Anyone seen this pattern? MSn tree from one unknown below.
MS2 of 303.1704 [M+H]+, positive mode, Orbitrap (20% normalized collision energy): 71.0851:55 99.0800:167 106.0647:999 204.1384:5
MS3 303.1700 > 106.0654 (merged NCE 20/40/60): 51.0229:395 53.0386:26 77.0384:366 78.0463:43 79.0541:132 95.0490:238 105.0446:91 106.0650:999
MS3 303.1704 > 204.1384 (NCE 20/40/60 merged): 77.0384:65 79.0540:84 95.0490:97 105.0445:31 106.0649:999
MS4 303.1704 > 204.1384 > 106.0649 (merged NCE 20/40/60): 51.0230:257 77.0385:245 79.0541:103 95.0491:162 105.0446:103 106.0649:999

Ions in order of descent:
C17H23N2O3+ -(C10H15NO3)-> C7H8N+
C17H23N2O3+ -(C4H5NO2)-> C13H18NO+ -(C6H10O)-> C7H8N+
Question: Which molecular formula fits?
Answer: C17H22N2O3
Question: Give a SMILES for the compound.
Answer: CCCCCC(=O)N(CN1C(=O)CCC1=O)c1ccccc1
